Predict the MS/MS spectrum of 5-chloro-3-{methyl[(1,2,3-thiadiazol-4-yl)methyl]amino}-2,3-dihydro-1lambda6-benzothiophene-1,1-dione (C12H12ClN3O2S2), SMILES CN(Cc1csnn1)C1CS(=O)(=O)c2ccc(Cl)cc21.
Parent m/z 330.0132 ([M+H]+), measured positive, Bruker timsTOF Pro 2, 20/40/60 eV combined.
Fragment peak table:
| m/z | Rel. Int. | label |
| :--- | :--- | :--- |
| 70.995 | 192 |  |
| 87.001 | 80 | C2H3N2S+ |
| 100.022 | 38 | C4H6NS+ |
| 101.039 | 236 | C8H5+ |
| 102.038 | 132 |  |
| 102.047 | 386 | C8H6+ |
| 109.012 | 98 | C6H5S+ |
| 110.019 | 37 | C6H6S+ |
| 111.000 | 25 | C6H4Cl+ |
| 112.008 | 32 | C6H5Cl+ |
| 130.044 | 821 | C4H8N3S+ |
| 137.016 | 359 | C8H6Cl+ |
| 144.988 | 86 |  |
| 152.003 | 52 |  |
| 152.027 | 69 | C6H6N3S+ |
| 154.972 | 46 | C7H4ClS+ |
| 170.968 | 35 |  |
| 200.978 | 479 | C8H6ClO2S+ |
| 232.019 | 938 | C9H11ClNO2S+ |
| 330.013 | 1000 | C12H13ClN3O2S2+ |
Collision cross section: 168.0
